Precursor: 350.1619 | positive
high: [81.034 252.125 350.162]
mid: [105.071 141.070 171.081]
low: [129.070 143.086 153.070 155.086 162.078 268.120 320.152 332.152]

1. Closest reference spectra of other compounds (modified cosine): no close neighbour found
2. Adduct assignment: [M+H]+
3. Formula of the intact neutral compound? C19H19N5O2
4. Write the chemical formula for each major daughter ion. 252.125 C14H14N5+; 105.071 C8H9+; 81.034 C5H5O+
5. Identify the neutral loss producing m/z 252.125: C5H6O2
6. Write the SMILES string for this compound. Cn1ncc2c(NCc3cccc(COCc4ccco4)c3)ncnc21
7. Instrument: Bruker timsTOF Pro 2
8. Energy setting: 20 eV
9. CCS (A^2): 181.8
